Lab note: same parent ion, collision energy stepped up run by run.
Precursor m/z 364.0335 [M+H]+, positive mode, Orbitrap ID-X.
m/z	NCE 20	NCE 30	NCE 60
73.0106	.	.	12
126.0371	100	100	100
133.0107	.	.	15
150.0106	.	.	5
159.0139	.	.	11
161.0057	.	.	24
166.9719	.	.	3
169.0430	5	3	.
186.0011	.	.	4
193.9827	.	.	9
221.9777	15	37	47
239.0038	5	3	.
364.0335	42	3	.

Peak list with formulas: 221.9777 C10H5ClNOS+, 159.0139 C9H5NS+, 126.0371 C6H8NS+. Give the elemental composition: C16H14ClN3OS2. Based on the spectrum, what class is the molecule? Thiazoles. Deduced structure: Cc1csc(CCNC(=O)c2sc(Cl)nc2-c2ccccc2)n1.
